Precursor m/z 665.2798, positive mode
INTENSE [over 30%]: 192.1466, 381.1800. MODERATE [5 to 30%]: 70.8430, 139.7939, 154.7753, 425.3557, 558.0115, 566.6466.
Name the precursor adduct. [2M+H]+. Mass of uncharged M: 332.1372. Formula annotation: C17H20N2O5. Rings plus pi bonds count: 9. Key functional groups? carboxylic acid, amide, lactam, benzene ring. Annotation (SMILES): CC1CCC(NC(=O)c2ccc3c(c2)NC(=O)CO3)(C(=O)O)CC1. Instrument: Bruker timsTOF Pro 2. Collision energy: 60 eV. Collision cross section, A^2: 263.7.
